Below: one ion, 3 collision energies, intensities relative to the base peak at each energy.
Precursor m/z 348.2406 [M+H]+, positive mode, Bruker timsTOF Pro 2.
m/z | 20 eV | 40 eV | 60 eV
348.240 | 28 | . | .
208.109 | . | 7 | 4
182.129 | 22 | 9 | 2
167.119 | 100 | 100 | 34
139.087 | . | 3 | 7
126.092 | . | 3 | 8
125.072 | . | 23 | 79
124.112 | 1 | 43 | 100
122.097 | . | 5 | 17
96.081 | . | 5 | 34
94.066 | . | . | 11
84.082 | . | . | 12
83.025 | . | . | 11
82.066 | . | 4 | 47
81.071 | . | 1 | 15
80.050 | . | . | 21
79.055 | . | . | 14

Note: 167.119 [C9H15N2O+] is the top peak at low CE, replaced by 124.112 [C8H14N+] once the energy is high.
{"fragments": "182.129 C9H16N3O+, 167.119 C9H15N2O+, 125.072 C6H9N2O+, 124.112 C8H14N+, 122.097 C8H12N+, 96.081 C6H10N+, 94.066 C6H8N+, 84.082 C5H10N+", "formula": "C18H29N5O2", "smiles": "C=CCN1CCC(NC(=O)N2CCCC(Cc3nc(C)no3)C2)CC1"}
